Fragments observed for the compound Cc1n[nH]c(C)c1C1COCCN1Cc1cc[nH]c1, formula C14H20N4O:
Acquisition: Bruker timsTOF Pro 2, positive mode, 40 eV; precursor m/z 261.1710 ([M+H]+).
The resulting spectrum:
  78.0343 / 2 C5H4N+
  80.0500 / 100 C5H6N+
  86.0611 / 2 C4H8NO+
  97.0763 / 14 C5H9N2+
  109.0763 / 4 C6H9N2+
  110.0839 / 7 C6H10N2+
  121.0760 / 6 C7H9N2+
  123.0922 / 20 C7H11N2+
  139.0869 / 92 C7H11N2O+
  182.1292 / 34 C9H16N3O+
CCS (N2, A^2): 160.2
